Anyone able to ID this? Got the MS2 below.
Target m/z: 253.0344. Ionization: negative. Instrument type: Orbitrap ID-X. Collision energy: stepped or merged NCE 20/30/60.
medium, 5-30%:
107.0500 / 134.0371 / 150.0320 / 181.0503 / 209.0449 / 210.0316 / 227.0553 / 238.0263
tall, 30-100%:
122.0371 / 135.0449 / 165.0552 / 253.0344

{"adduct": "[M-H]-", "fragments": "165.0552 C9H9O3-, 135.0449 C8H7O2-, 122.0371 C7H6O2-", "formula": "C11H10O7", "np_class": "Polyketides / Cyclic polyketides", "smiles": "COc1c(C)c(O)c(C(=O)O)c2c1C(=O)OC2O", "name": "(+/-)-strobide B", "reported_from": "Coccomyces strobi"}
